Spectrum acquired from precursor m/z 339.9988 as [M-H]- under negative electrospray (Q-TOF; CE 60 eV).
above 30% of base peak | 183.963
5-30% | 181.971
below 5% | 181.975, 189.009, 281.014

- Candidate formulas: C13H12ClN3O2S2 (+0.4 ppm), C9H2F3N9OS (+1.7 ppm), C16H2F3N3O3 (+3.7 ppm), C12H17Cl2NO2S2 (-5.0 ppm), C13H9ClFN3O3S (+6.9 ppm); 111 CHNOPSFCl formulas within 10 ppm
- Top-ranked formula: C13H12ClN3O2S2
- What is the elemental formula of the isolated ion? C13H11ClN3O2S2-
- Assign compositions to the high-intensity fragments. 189.009 C11H6ClO-; 183.963 C7H3ClNOS-
- Which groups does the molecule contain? amide, benzene ring, aryl chloride
- Putative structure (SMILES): O=C(Nc1ccc(Sc2nncs2)c(Cl)c1)C1CCCO1
